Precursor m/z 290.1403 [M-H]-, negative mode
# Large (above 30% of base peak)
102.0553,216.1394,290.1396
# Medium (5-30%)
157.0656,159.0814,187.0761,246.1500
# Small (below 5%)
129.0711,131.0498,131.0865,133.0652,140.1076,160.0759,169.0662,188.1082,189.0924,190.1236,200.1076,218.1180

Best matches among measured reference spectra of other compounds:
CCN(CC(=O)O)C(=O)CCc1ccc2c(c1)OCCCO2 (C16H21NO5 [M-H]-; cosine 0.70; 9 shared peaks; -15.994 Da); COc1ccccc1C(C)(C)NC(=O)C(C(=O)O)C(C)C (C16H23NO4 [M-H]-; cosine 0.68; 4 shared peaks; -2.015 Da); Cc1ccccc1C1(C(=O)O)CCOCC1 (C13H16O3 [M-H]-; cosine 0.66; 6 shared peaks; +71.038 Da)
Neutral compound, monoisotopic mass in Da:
291.1471
Top-ranked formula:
C16H21NO4
Peak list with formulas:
246.1500 C15H20NO2-, 216.1394 C14H18NO-, 102.0553 C4H8NO2-
Structure, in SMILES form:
C1CCC(C(=O)N(CC)CC(=O)O)C(c2ccccc2)O1
Which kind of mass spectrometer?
Bruker timsTOF Pro 2
Which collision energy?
20 eV
CCS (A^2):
179.9
